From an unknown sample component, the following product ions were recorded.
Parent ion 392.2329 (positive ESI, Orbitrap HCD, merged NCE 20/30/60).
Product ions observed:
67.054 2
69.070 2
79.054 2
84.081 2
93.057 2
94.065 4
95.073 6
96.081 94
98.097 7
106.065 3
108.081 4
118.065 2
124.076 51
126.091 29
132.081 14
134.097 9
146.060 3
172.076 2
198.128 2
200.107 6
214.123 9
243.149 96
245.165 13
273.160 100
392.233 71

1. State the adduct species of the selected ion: [M+H]+
2. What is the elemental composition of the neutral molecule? C24H29N3O2
3. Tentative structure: Cc1cc(C)cc(NC(=O)CN2CCC(C(=O)N3CCc4ccccc43)CC2)c1
